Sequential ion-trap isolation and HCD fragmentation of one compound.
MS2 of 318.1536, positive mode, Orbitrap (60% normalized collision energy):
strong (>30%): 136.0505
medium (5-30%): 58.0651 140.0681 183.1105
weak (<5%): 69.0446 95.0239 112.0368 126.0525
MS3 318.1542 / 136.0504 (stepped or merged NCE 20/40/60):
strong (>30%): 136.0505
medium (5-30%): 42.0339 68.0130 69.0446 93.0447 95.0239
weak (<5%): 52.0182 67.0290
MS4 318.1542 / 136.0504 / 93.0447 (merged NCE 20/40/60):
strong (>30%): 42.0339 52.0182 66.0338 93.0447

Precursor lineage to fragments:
C13H19F3N5O+, minus C7H13F3N2 gives C6H6N3O+, minus CHNO gives C5H5N2+
Adduct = [M+H]+
Formula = C13H18F3N5O
Smiles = Cc1nccc(NC(=O)N2CCCN(CC(F)(F)F)CC2)n1
